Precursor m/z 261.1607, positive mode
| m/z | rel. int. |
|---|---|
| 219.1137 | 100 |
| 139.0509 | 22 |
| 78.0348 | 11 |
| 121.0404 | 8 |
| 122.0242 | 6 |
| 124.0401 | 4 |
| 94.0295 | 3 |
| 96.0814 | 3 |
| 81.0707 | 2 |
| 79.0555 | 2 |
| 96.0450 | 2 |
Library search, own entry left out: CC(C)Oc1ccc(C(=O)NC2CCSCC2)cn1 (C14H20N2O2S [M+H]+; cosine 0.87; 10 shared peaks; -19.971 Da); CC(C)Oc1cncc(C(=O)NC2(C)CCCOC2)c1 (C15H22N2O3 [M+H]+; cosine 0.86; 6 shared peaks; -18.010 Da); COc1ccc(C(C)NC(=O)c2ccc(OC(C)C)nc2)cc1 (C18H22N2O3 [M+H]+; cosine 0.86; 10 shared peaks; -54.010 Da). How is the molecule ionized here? [M+H]+. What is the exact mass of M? 260.1525. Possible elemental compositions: C12H21FN2O3 (-0.8 ppm), C13H25O3P (-2.7 ppm), C15H20N2O2 (+3.6 ppm); 9 CHNOPSFCl formulas within 10 ppm. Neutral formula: C15H20N2O2. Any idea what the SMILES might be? C1(NC(=O)c2ccc(OC(C)C)nc2)CC=CCC1. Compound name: N-(cyclohex-3-en-1-yl)-6-(propan-2-yloxy)pyridine-3-carboxamide. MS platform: Bruker timsTOF Pro 2. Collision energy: stepped 20/40/60 eV. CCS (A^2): 169.9.
